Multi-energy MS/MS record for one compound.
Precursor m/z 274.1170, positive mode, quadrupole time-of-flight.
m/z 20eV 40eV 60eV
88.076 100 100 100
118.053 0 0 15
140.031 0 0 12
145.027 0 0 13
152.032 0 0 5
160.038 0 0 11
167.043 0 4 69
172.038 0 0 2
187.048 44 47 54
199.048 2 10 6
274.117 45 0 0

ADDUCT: [M+H]+
FRAGMENTS: 199.048 C9H6F3N2+; 187.048 C8H6F3N2+; 88.076 C4H10NO+
FORMULA: C12H14F3N3O
SMILES: C(F)(F)(F)c1ccc2[nH]c(CN(C)CCO)nc2c1
